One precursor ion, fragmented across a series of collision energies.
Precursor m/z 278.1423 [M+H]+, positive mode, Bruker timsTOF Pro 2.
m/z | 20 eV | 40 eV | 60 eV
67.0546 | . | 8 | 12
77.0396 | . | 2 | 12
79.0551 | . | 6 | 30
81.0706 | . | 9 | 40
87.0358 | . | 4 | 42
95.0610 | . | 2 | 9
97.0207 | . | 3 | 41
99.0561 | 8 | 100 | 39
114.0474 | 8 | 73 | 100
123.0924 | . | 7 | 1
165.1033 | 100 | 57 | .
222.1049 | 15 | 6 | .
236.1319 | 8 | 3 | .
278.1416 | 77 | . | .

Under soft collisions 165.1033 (C9H13N2O+) leads; under hard collisions 114.0474 (C4H5FN3+) leads.
FORMULA: C13H16FN5O
SMILES: Cc1nnc(CC2CCC(Nc3ncc(F)cn3)C2)o1
